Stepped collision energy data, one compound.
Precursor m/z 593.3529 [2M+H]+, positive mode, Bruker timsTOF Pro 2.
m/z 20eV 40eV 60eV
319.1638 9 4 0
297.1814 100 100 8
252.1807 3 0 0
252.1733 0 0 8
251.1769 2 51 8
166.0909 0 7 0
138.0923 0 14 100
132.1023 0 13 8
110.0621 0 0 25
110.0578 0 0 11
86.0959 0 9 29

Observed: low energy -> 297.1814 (C15H25N2O4+) base peak; high energy -> 138.0923 (C8H12NO+) base peak.
fragments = 297.1814 C15H25N2O4+; 251.1769 C14H23N2O2+; 138.0923 C8H12NO+; 132.1023 C6H14NO2+; 86.0959 C5H12N+
formula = C15H24N2O4
smiles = CCC(C)C(NC(=O)C(C)Cc1c(C)noc1C)C(=O)O
